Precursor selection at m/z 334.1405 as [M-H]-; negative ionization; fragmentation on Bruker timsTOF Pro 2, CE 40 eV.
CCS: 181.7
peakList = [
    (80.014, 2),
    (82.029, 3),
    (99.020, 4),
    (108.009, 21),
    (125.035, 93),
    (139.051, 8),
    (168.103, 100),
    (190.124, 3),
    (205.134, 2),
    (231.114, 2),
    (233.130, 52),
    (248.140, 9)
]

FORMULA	C16H21N3O5
NAME	1-[2-(3-methyl-2,4-dioxo-1,2,3,4-tetrahydropyrimidin-1-yl)acetyl]-octahydro-1H-indole-2-carboxylic acid
SMILES	Cn1c(=O)ccn(CC(=O)N2C(C(=O)O)CC3CCCCC32)c1=O
